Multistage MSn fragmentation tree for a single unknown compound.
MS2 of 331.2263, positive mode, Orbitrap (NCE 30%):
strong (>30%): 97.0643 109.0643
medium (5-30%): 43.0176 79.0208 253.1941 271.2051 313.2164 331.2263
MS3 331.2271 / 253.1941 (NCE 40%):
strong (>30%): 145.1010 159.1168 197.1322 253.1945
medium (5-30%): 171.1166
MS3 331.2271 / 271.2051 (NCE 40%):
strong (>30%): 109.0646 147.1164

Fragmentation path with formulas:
C21H31O3+, minus C2H6O3 gives C19H25+
C21H31O3+, minus C2H4O2 gives C19H27O+
{"adduct": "[M+H]+", "formula": "C21H30O3", "class": "Lipids and lipid-like molecules > Steroids and steroid derivatives > Pregnane steroids", "name": "hydroxyprogesterone", "smiles": "CC(=O)C1(O)CCC2C3CCC4=CC(=O)CCC4(C)C3CCC21C", "main_genus": "Homo"}
